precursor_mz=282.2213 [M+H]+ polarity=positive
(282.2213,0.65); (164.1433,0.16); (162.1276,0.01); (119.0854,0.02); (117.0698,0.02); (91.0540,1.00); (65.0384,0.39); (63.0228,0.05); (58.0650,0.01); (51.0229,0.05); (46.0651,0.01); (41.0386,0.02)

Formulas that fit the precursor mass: C10H25F2N7 (+0.3 ppm), C20H27N (-1.2 ppm)
Which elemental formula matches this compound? C20H27N
Fragment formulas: 164.1433 C11H18N+; 91.0540 C7H7+; 65.0384 C5H5+; 51.0229 C4H3+
Characteristic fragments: 91.0540 = benzyl/tropylium
Rings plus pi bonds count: 8
Connectivity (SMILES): CCN(CCCc1ccccc1)CCCc1ccccc1
What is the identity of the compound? Alverine
Instrument: Orbitrap ID-X, MSn scans merged into one pseudo-MS2
Energy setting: NCE 20/40/45/60 merged
